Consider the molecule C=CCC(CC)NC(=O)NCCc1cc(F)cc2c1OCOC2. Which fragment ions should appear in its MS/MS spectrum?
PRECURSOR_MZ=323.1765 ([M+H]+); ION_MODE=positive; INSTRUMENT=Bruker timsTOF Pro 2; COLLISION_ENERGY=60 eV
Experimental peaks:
Intense [> 30 %]: m/z 103.0553 123.0612 [C8H8F+] 151.0561 [C9H8FO+]
Moderate [5–30 %]: m/z 77.0399 97.0457 [C6H6F+]
Faint [≤ 5 %]: m/z 101.0394 102.0473 121.0457 [C8H6F+]
